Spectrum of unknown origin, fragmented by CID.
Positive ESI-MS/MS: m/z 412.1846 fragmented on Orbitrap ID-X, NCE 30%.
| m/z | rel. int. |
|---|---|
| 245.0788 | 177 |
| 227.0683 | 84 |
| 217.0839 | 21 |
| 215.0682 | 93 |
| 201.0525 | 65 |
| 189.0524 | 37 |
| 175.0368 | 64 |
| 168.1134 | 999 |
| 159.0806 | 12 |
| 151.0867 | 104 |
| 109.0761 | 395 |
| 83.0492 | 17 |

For [M+H]+ the neutral molecule weighs 412.1846 - 1.0073 = 411.1773.
formula_candidates=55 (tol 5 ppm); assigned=C20H24F3N3O3; error=+0.8 ppm; rdbe=9
Fragment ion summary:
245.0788 C12H12F3O2+, loss of C8H13N3O
215.0682 C11H10F3O+, loss of C9H15N3O2
168.1134 C8H14N3O+, loss of C12H11F3O2
151.0867 C8H11N2O+, loss of C12H14F3NO2
109.0761 C6H9N2+, loss of C14H16F3NO3
Likely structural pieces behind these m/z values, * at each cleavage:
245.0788 *C1(c2cccc(OC(F)(F)F)c2)CCOCC1
168.1134 *NC(=O)CCc1cnn(C)c1C
151.0867 *C(=O)CCc1cnn(C)c1C
109.0761 *Cc1cnn(C)c1C
Best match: 3-(1,5-dimethyl-1H-pyrazol-4-yl)-N-{4-[3-(trifluoromethoxy)phenyl]oxan-4-yl}propanamide (C20H24F3N3O3), SMILES Cc1c(CCC(=O)NC2(c3cccc(OC(F)(F)F)c3)CCOCC2)cnn1C
